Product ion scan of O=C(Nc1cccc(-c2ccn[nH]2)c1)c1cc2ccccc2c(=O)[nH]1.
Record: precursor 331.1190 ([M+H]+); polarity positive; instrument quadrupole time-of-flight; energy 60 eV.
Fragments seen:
[89.039, 100%]
[116.050, 6%] (C8H6N+)
[117.034, 16%]
[144.045, 58%] (C9H6NO+)
CCS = 173.0
